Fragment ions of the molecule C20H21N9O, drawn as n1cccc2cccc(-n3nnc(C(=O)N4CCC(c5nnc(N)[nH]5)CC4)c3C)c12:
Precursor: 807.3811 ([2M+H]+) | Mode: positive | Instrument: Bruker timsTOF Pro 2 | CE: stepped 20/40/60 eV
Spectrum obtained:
151.0990/3 C7H11N4+
166.1095/2 C7H12N5+
181.0778/2
183.0920/4
194.1047/11 C8H12N5O+
209.0717/20
211.0875/10
232.1198/11
348.1934/3
376.1895/16
404.1953/100 C20H22N9O+
